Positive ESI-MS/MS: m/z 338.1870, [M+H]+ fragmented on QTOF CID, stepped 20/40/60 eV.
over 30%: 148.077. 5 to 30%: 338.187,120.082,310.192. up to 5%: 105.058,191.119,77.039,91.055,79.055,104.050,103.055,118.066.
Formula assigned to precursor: C20H24N3O2+. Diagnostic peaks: 91.055 = benzyl/tropylium; 77.039 = phenyl. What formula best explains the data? C20H23N3O2. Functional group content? amide; lactam; aniline nitrogen; benzene ring; piperazine. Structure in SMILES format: Cc1ccccc1C1C(=O)NCCN1C(=O)c1ccc(N(C)C)cc1. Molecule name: 4-[4-(dimethylamino)benzoyl]-3-(2-methylphenyl)piperazin-2-one.
